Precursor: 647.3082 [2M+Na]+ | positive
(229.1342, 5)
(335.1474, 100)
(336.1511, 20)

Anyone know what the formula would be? C17H20N4O2
What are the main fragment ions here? 335.1474 C17H20N4NaO2+
SMILES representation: COC1CC(c2ncn[nH]2)N(C(=O)c2ccc3c(c2)CCC3)C1
Give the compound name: 5-[(2S,4R)-1-(2,3-dihydro-1H-indene-5-carbonyl)-4-methoxypyrrolidin-2-yl]-1H-1,2,4-triazole
MS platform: Bruker timsTOF Pro 2
Collision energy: 60 eV
Collision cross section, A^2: 257.8
